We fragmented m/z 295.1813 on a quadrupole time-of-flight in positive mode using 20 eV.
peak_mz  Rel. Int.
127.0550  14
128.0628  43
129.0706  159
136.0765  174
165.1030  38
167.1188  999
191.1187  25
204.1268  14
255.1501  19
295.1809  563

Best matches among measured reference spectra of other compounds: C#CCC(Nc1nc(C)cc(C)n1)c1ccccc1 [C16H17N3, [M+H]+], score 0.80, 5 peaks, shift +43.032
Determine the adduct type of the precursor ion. [M+H]+
What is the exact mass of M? 294.1732
Possible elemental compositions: C16H23FN2O2 (-1.1 ppm), C19H22N2O (+2.8 ppm), C17H27O2P (-2.9 ppm); 14 CHNOPSFCl formulas within 10 ppm
Anyone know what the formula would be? C19H22N2O
Label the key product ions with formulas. 167.1188 C9H15N2O+, 165.1030 C9H13N2O+, 136.0765 C8H10NO+, 129.0706 C10H9+, 128.0628 C10H8+
Which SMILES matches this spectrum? C#CCC(NCc1ncc(C)c(OC)c1C)c1ccccc1
